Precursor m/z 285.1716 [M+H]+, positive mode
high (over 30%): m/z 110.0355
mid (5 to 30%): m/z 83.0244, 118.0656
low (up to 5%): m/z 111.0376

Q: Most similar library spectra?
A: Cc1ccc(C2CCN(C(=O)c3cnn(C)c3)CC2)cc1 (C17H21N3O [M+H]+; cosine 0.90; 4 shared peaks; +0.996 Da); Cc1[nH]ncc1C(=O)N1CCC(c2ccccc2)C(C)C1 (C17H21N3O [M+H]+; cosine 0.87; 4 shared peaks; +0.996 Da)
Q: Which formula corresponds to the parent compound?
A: C16H20N4O
Q: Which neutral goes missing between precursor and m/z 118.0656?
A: C8H13N3O
Q: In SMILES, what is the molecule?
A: n1cc(C(=O)N2CC(C(C)(C)C)c3ccccc32)nn1C
Q: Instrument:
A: Bruker timsTOF Pro 2
Q: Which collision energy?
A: 40 eV
Q: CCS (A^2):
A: 164.3
